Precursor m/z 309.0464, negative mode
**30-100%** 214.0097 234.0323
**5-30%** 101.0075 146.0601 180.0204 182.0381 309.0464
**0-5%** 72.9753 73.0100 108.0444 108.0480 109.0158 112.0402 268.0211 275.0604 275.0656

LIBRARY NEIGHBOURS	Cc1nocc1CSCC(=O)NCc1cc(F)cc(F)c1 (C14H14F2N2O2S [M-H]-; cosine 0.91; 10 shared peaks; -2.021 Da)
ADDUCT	[M-H]-
FORMULA	C14H15ClN2O2S
FRAGMENTS	214.0097 C9H9ClNOS-; 182.0381 C9H9ClNO-; 101.0075 C4H5OS-
RDBE	8
SMILES	c1(CNC(=O)CSCc2conc2C)cccc(Cl)c1
INSTRUMENT	Bruker timsTOF Pro 2
COLLISION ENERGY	20/40/60 eV combined
CCS	181.1
